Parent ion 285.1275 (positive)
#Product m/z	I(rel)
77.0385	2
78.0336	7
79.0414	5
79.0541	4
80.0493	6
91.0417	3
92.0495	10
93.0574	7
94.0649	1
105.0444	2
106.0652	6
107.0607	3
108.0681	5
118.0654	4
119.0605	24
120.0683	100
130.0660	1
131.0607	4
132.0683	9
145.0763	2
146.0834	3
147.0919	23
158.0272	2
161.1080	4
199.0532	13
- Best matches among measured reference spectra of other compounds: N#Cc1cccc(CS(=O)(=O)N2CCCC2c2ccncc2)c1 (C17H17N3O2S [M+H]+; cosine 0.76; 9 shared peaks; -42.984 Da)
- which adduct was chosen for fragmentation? [M+H]+
- Formula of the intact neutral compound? C13H20N2O3S
- Structure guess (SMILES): CN(CC1CCCOC1)c1ccc(S(C)(=O)=O)cn1
- Instrument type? Bruker timsTOF Pro 2
- Which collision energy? 60 eV
- Collision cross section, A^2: 166.6
